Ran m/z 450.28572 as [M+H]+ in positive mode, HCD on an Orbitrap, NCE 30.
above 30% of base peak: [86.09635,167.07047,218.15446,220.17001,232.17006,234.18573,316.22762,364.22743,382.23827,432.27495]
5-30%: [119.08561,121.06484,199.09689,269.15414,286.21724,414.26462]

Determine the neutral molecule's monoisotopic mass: 449.2777. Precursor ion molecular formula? C25H40NO6+. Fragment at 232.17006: C15H22NO+. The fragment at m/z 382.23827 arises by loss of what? CH8O3. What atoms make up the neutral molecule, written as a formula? C25H39NO6. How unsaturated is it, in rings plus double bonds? 7. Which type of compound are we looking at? Organoheterocyclic compounds > Isoindoles and derivatives > Isoindolines. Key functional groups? ester, lactam, alcohol, methoxy. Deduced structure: COC(=O)C=CC(O)C(O)CCC(C)=CC1C=C(C)C(C)C2C(CC(C)C)NC(=O)C12O. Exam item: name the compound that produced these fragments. Amiaspochalasin I.
